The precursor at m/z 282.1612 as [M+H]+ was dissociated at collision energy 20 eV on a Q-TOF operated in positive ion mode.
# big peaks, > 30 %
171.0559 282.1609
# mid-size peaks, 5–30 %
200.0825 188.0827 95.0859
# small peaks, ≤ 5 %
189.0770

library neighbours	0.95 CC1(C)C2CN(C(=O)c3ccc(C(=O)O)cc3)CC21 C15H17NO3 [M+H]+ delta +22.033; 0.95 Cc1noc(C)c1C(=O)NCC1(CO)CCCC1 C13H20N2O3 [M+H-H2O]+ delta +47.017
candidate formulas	C14H20FN3O2 (-0.1 ppm), C16H24ClNO (-2.6 ppm), C9H21ClFN7 (+2.9 ppm), C17H19N3O (+4.0 ppm); 14 CHNOPSFCl formulas within 10 ppm
formula	C17H19N3O
precursor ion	C17H20N3O+
fragments	200.0825 C11H10N3O+; 188.0827 C10H10N3O+; 171.0559 C10H7N2O+; 95.0859 C7H11+
groups	amide, benzene ring, pyrrolidine, pyrazole
smiles	O=C(c1ccn(-c2ccccc2)n1)N1CCCC12CCC2
